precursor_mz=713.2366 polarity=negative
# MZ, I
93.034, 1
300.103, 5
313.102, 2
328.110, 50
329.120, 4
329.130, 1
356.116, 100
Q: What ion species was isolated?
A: [2M-H]-
Q: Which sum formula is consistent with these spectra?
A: C20H15N5O2
Q: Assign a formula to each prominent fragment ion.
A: 356.116 C20H14N5O2-
Q: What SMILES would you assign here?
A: O=C(Nc1cccc(-c2nnn[nH]2)c1)c1cccc(Oc2ccccc2)c1
Q: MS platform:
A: Bruker timsTOF Pro 2
Q: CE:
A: 40 eV
Q: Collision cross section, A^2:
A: 277.4
